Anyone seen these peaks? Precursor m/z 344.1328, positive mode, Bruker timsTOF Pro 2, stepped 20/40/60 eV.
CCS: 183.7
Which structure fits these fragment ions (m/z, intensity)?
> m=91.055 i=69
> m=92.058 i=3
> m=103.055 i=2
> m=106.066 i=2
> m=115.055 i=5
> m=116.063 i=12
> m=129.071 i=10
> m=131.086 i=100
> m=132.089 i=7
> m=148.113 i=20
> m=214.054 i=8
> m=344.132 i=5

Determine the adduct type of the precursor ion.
[M+H]+
Possible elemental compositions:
C11H23ClFN5O2S (+3.0 ppm), C10H23FN5O3PS (+3.5 ppm), C19H21NO3S (+3.8 ppm), C10H18N9O3P (-4.4 ppm), C16H25NO3S2 (-6.0 ppm); 57 CHNOPSFCl formulas within 10 ppm
Elemental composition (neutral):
C19H21NO3S
Product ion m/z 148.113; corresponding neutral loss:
C9H8O3S
Proper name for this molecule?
N-[cyclopropyl(phenyl)methyl]-2-(3-methylbenzenesulfonyl)acetamide
Structure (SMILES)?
Cc1cccc(S(=O)(=O)CC(=O)NC(c2ccccc2)C2CC2)c1
